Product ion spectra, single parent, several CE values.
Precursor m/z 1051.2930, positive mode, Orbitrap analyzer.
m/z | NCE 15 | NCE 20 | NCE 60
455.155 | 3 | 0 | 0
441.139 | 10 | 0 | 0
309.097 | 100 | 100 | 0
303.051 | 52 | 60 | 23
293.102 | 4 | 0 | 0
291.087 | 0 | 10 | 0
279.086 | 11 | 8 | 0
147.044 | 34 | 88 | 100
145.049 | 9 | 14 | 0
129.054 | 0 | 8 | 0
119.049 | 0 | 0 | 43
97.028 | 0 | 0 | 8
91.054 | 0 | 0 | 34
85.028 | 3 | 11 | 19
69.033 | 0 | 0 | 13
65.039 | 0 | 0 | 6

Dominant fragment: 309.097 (C15H17O7+) at low energy, 147.044 (C9H7O2+) at high energy.
Question: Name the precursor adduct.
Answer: [M+H]+
Question: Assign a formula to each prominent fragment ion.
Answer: 309.097 C15H17O7+, 303.051 C15H11O7+, 147.044 C9H7O2+, 145.049 C6H9O4+, 119.049 C8H7O+, 91.054 C7H7+, 85.028 C4H5O2+, 69.033 C4H5O+
Question: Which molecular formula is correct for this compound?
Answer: C47H54O27
Question: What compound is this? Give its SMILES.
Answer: CC1OC(OCC2OC(Oc3c(-c4ccc(O)c(O)c4)oc4cc(O)cc(O)c4c3=O)C(OC(=O)C=Cc3ccc(O)cc3)C(OC3OCC(O)C(O)C3O)C2O)C(O)C(OC2OC(CO)C(O)C(O)C2O)C1O
Question: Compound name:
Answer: Camelliquercetiside A
Question: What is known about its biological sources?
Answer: Camellia sinensis
